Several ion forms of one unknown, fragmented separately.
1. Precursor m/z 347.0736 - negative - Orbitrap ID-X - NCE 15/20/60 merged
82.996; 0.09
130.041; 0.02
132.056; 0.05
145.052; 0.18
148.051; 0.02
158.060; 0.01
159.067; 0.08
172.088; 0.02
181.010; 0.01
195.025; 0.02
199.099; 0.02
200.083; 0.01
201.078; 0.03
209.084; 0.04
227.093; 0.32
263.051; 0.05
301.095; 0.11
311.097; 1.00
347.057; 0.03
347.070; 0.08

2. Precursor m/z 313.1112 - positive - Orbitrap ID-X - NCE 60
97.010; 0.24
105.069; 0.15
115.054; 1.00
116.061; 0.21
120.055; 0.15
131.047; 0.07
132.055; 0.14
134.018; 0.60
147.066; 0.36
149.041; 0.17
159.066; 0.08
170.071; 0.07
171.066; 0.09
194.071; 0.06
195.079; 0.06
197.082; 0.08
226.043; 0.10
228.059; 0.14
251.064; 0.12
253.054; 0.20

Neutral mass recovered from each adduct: 312.1042 from 347.0736 as [M+Cl]-; 312.1039 from 313.1112 as [M+H]+.
FORMULA	C16H16N4OS
FRAGMENTS	from the [M+Cl]- precursor, 311.097 C16H15N4OS-, 227.093 C12H11N4O-, 159.067 C8H7N4-, 145.052 C7H5N4-, 82.996 C4H3S-
SMILES	OC(CNc1ncnc2ncccc12)(c1cccs1)C1CC1
